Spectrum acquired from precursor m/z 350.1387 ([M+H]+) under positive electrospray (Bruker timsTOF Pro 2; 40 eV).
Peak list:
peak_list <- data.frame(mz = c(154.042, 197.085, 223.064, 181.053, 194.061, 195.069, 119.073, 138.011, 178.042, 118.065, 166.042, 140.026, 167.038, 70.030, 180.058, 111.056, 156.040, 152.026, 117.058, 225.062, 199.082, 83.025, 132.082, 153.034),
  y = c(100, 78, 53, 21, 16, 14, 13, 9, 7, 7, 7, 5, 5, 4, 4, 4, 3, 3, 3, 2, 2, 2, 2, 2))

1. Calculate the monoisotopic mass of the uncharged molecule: 349.1306
2. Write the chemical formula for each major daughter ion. 223.064 C11H12ClN2O+; 197.085 C10H14ClN2+; 154.042 C8H9ClN+
3. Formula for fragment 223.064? C11H12ClN2O+
4. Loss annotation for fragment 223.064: C5H9N3O
5. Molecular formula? C16H20ClN5O2
6. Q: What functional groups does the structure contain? aniline nitrogen, urea, benzene ring, piperazine, aryl chloride
7. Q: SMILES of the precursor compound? Cc1noc(CCNC(=O)N2CCN(c3ccccc3Cl)CC2)n1
8. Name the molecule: 4-(2-chlorophenyl)-N-[2-(3-methyl-1,2,4-oxadiazol-5-yl)ethyl]piperazine-1-carboxamide
